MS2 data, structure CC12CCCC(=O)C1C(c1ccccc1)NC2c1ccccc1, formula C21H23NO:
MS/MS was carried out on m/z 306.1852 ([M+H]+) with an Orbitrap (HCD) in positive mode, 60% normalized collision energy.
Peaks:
Intense (>30%): 79.054 91.054 105.033 105.070 106.065
Moderate (5-30%): 95.049 95.085 97.064 117.070 129.070 141.070 143.085 155.085 168.093 183.117
Faint (<5%): 83.049
